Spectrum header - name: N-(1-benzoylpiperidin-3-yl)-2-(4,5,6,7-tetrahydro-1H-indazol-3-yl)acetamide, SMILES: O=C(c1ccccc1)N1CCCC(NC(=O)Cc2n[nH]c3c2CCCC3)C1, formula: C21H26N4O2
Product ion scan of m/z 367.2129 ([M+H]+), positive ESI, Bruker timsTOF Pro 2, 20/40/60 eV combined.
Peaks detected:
**Intense (over 30%)** 105.034 [C7H5O+] / 135.092 [C8H11N2+] / 163.087 [C9H11N2O+] / 188.107 [C12H14NO+] / 205.134 [C12H17N2O+] / 367.214 [C21H27N4O2+]
**Moderate (5 to 30%)** 77.039 [C6H5+] / 84.081 [C5H10N+] / 107.061 [C6H7N2+]
**Faint (up to 5%)** 162.103 [C9H12N3+] / 245.176 [C14H21N4+]
